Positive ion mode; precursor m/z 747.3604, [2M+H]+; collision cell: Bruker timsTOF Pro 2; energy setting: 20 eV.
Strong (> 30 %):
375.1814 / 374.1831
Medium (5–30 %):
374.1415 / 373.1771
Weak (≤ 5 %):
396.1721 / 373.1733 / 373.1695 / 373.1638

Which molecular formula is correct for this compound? C18H23N5O4.
